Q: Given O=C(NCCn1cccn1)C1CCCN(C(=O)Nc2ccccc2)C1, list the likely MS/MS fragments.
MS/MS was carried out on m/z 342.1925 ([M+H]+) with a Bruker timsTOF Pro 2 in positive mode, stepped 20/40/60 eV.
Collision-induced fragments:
84.0815:77 88.0400:87 95.0609:167 181.0977:999 223.1558:129 249.1353:479 342.1935:88
